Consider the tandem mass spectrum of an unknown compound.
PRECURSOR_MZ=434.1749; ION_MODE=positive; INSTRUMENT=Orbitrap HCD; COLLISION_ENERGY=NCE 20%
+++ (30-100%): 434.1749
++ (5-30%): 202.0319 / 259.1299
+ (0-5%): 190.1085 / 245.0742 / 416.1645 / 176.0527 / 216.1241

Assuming [M+H]+, subtracting the adduct gives 434.1749 - 1.0073 = 433.1676 Da for the neutral.
Formula: C22H23N7OS, -2.0 ppm, RDBE 15 (one of 79 candidates at 5 ppm).
Fragment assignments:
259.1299 C12H15N6O+, loss of C10H9NS
245.0742 C13H13N2OS+, loss of C9H11N5
202.0319 C11H8NOS+, loss of C11H16N6
190.1085 C9H12N5+, loss of C13H12N2OS
Explained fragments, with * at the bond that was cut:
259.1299 *C(=O)NCCNc1cc(-n2nc(C)cc2C)ncn1
245.0742 *CCNC(=O)c1sc(-c2ccccc2)nc1C
202.0319 *C(=O)c1sc(-c2ccccc2)nc1C
190.1085 *Nc1cc(-n2nc(C)cc2C)ncn1
We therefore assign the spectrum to Cc1cc(C)n(-c2cc(NCCNC(=O)c3sc(-c4ccccc4)nc3C)ncn2)n1, a compound of formula C22H23N7OS.
